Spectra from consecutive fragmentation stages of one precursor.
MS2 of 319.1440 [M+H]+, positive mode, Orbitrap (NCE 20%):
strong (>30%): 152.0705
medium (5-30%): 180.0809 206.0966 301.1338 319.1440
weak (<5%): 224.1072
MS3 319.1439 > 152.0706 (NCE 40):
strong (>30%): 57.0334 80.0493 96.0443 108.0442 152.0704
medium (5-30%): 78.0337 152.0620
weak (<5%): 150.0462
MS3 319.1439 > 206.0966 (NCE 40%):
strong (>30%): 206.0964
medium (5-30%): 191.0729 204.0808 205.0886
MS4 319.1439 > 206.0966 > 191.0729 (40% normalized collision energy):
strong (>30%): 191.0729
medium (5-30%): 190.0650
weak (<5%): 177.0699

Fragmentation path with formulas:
C20H19N2O2+ -(C12H9N)-> C8H10NO2+
C20H19N2O2+ -(C5H7NO2)-> C15H12N+ -(CH3)-> C14H9N+
1. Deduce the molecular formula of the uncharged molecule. C20H18N2O2
2. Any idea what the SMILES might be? OC(COc1ccccn1)Cn1c2ccccc2c2ccccc21
